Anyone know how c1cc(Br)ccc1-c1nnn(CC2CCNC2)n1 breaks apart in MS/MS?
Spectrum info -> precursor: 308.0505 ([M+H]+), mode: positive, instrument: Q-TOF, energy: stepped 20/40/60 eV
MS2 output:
(280.0445, 100), (99.0922, 82), (210.9872, 56), (70.0660, 49) "C4H8N+", (82.0658, 29) "C5H8N+", (154.9503, 24) "C6H4Br+", (263.0196, 15), (131.0610, 14), (181.9599, 13), (168.9655, 12), (308.0516, 10) "C12H15BrN5+", (183.9769, 9), (132.0680, 7), (193.9608, 6), (80.0508, 5), (67.0424, 5) "C4H5N+", (68.0506, 4) "C4H6N+", (195.9759, 4)
